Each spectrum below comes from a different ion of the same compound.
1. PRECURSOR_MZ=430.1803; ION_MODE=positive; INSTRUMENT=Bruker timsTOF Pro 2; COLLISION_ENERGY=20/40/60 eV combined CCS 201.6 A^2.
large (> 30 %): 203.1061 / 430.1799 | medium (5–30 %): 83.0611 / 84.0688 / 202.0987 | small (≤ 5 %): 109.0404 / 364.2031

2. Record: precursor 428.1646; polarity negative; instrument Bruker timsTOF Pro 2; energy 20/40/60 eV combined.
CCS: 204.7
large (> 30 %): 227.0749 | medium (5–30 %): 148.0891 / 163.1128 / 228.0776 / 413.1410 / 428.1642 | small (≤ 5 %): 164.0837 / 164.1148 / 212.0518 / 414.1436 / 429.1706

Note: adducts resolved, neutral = 429.1730 from 430.1803 as [M+H]+, 429.1719 from 428.1646 as [M-H]-.
- Candidate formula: C22H27N3O4S
- Fragmentation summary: from the [M-H]- precursor, 413.1410 C21H23N3O4S-; 227.0749 C11H15O3S-; 163.1128 C11H15O-
- Which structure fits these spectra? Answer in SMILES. COc1cc(C)c(S(=O)(=O)Nc2c(C)n(C)n(-c3ccccc3)c2=O)cc1C(C)C
